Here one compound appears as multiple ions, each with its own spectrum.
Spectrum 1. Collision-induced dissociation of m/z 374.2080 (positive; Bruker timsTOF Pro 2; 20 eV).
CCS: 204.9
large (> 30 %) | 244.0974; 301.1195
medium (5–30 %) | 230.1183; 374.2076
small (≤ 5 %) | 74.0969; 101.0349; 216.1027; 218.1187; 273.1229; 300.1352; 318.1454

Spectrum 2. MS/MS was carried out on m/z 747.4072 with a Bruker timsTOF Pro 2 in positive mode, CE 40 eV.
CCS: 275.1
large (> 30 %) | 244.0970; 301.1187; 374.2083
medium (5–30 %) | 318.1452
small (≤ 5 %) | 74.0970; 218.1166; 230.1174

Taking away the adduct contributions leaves 373.2007 from 374.2080 as [M+H]+; 373.2000 from 747.4072 as [2M+H]+.
Question: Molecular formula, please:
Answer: C20H27N3O4
Question: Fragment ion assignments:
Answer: from the [M+H]+ precursor, 301.1195 C16H17N2O4+, 244.0974 C14H14NO3+, 230.1183 C14H16NO2+, 218.1187 C13H16NO2+, 216.1027 C13H14NO2+
Question: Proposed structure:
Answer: CCOc1cc2c(c3[nH]c(C(=O)NCC(=O)NC(C)(C)C)cc13)OC(C)C2
